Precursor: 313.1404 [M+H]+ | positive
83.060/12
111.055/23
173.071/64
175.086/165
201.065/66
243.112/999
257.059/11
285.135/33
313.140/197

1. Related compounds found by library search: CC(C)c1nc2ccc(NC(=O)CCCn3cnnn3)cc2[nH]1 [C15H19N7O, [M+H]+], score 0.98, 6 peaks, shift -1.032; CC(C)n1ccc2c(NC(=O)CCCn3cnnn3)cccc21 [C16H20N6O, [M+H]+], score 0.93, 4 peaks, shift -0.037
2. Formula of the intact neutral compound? C15H16N6O2
3. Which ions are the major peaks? 243.112 C14H15N2O2+, 201.065 C11H9N2O2+, 175.086 C10H11N2O+, 173.071 C10H9N2O+
4. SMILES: Cc1cc(=O)[nH]c2cc(NC(=O)CCCn3cnnn3)ccc12
5. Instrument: Orbitrap ID-X
6. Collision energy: NCE 20
